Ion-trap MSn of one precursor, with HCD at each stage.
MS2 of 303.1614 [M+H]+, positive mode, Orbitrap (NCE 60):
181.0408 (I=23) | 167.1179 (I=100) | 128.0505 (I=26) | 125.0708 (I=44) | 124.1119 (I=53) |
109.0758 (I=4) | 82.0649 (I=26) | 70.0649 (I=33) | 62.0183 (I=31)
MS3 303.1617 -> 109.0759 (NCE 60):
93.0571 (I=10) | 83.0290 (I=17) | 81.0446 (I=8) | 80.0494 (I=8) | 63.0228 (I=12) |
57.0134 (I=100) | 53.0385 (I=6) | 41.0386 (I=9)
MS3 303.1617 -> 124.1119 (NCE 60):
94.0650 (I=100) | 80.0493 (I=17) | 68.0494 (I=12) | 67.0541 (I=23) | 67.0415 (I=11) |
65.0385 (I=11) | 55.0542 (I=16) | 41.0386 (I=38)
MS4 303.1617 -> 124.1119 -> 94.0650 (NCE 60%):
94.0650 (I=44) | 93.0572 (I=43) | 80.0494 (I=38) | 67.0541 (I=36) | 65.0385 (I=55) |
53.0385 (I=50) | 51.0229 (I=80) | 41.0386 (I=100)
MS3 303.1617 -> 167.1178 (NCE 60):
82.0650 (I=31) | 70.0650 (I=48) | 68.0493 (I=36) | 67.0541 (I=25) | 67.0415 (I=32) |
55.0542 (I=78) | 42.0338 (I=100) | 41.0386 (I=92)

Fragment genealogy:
C16H20FN4O+ -(C10H11FN2O)-> C6H9N2+
C16H20FN4O+ -(C8H6FN3O)-> C8H14N+ -(C2H6)-> C6H8N+
C16H20FN4O+ -(C7H5FN2)-> C9H15N2O+
FORMULA: C16H19FN4O
SMILES: CC1CN(C2CC2)CC1NC(=O)c1ncc2c(F)cccn12
